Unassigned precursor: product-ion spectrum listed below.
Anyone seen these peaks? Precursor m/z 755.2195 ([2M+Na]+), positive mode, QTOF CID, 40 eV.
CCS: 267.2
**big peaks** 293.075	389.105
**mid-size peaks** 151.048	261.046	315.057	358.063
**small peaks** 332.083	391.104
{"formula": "C19H18N4O2S", "smiles": "CNC(=O)NC(=O)CCSc1nnc(-c2ccccc2)c2ccccc12", "name": "3-methyl-1-{3-[(4-phenylphthalazin-1-yl)sulfanyl]propanoyl}urea"}
